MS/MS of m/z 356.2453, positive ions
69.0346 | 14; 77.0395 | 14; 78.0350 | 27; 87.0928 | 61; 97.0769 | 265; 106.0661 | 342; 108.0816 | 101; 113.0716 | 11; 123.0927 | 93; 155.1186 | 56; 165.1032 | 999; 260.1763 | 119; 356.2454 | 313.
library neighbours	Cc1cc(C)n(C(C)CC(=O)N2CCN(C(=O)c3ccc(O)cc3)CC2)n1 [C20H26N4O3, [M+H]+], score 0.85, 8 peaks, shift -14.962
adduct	[M+H]+
neutral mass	355.2372
candidate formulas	C17H30FN5O2 (-0.9 ppm), C20H29N5O (+2.3 ppm), C16H35ClFN3O2 (-6.1 ppm), C14H34ClN5O3 (+8.5 ppm); 18 CHNOPSFCl formulas within 10 ppm
formula	C20H29N5O
smiles	N1(C(=O)CC(C)n2nc(C)cc2C)CCN(C(C)c2cccnc2)CC1
name	3-(3,5-dimethyl-1H-pyrazol-1-yl)-1-{4-[1-(pyridin-3-yl)ethyl]piperazin-1-yl}butan-1-one
instrument	Bruker timsTOF Pro 2
collision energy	stepped 20/40/60 eV
ccs	194.5
